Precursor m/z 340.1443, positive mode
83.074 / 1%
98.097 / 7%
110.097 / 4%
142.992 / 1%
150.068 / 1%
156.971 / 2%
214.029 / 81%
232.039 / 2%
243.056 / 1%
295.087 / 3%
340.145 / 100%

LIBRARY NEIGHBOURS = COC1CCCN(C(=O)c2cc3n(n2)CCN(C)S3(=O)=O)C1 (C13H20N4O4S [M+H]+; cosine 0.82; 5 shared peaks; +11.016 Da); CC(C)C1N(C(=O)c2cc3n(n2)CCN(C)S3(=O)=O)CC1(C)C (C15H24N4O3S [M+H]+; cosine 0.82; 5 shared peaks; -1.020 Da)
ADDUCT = [M+H]+
CANDIDATE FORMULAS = C14H21N5O3S (+1.5 ppm), C13H23ClFN3O4 (+2.7 ppm), C17H23FNO3P (-8.7 ppm); 51 CHNOPSFCl formulas within 10 ppm
FORMULA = C14H21N5O3S
SMILES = CN(C)C1C2CN(C(=O)c3cc4n(n3)CCN(C)S4(=O)=O)CC21
INSTRUMENT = Bruker timsTOF Pro 2
COLLISION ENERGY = 20/40/60 eV combined
CCS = 210.7
